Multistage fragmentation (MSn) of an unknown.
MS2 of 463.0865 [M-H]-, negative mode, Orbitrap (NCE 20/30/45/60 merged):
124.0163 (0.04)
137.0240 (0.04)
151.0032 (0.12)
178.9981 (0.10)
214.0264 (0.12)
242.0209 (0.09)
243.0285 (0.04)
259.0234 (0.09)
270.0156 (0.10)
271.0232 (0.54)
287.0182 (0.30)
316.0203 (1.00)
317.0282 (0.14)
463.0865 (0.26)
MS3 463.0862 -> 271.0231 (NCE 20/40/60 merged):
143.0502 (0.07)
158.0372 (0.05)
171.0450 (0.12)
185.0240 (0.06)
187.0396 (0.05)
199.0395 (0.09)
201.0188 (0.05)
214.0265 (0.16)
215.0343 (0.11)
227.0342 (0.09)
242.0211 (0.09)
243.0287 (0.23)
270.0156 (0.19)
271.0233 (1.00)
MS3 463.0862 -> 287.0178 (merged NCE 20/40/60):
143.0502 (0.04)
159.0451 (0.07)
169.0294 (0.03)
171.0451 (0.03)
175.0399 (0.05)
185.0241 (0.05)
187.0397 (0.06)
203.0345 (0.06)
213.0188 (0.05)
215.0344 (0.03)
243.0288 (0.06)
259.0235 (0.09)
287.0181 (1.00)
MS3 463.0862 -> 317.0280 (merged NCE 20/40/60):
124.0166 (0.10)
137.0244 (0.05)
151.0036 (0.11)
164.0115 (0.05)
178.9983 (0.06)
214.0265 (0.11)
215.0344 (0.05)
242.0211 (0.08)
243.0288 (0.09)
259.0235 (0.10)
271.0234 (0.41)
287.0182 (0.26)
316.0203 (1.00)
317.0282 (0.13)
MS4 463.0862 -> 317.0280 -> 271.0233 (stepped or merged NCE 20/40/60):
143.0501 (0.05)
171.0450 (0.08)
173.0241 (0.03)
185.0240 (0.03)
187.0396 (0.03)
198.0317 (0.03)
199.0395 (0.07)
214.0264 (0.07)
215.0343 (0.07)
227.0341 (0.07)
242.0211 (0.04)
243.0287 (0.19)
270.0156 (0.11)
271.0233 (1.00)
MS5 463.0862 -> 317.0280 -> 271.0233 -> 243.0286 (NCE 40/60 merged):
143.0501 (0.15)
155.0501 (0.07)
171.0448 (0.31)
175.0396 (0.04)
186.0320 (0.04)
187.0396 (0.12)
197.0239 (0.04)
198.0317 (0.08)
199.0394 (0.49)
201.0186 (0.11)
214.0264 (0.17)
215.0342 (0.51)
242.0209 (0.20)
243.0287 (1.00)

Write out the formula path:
C21H19O12- -(C7H12O6)-> C14H7O6-
C21H19O12- -(C7H12O5)-> C14H7O7-
C21H19O12- -(C6H10O4)-> C15H9O8- -(CH2O2)-> C14H7O6- -(CO)-> C13H7O5-
Elemental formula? C21H20O12. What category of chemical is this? Flavonoids / Flavonoid glycosides. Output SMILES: CC1OC(Oc2c(-c3cc(O)c(O)c(O)c3)oc3cc(O)cc(O)c3c2=O)C(O)C(O)C1O. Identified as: Myricitrin. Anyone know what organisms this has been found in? Morella rubra, Vicia faba, among others.
